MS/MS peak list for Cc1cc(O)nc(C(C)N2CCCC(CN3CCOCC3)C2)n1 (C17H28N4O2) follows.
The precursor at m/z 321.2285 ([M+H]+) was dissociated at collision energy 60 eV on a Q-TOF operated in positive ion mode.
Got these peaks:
100.0760 100 C5H10NO+
72.0810 30 C4H10N+
137.0714 9 C7H9N2O+
70.0652 8 C4H8N+
84.0446 7 C4H6NO+
Collision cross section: 173.4
